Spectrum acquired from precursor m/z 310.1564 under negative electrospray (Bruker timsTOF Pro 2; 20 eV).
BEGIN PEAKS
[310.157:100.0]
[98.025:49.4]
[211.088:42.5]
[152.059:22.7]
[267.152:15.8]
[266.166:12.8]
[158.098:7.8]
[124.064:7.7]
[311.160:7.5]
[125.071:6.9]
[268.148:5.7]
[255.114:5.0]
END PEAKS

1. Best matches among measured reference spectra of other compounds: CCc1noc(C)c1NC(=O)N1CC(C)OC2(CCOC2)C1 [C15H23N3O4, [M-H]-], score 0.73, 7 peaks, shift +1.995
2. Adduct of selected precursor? [M-H]-
3. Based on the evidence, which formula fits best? C18H21N3O2
4. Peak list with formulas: 266.166 C17H20N3-; 158.098 C11H12N-; 152.059 C7H8N2O2-; 125.071 C6H9N2O-; 124.064 C6H8N2O-
5. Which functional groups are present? urea, benzene ring
6. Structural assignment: c12ccccc1CN(C(=O)Nc1c(CC)noc1C)CC21CC1
